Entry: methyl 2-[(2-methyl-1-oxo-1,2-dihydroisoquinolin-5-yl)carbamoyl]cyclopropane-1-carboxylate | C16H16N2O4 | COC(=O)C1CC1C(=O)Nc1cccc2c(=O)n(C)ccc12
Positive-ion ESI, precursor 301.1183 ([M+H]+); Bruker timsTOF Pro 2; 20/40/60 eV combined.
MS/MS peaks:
[MZ=175.0879|INT=23 [C10H11N2O+]; MZ=185.0723|INT=15 [C11H9N2O+]; MZ=187.0877|INT=11 [C11H11N2O+]; MZ=199.0880|INT=9 [C12H11N2O+]; MZ=201.0670|INT=10 [C11H9N2O2+]; MZ=213.1029|INT=7 [C13H13N2O+]; MZ=214.0746|INT=21 [C12H10N2O2+]; MZ=215.0822|INT=20 [C12H11N2O2+]; MZ=223.0875|INT=8 [C14H11N2O+]; MZ=241.0981|INT=19 [C14H13N2O2+]; MZ=269.0931|INT=41 [C15H13N2O3+]; MZ=301.1192|INT=100 [C16H17N2O4+]]
